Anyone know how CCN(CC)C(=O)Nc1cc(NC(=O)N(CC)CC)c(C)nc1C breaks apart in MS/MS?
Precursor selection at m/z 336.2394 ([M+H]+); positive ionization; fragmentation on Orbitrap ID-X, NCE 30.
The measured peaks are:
ProductMz  rel. int.
=====================
74.096     230
98.096     52
190.061    999
263.150    268
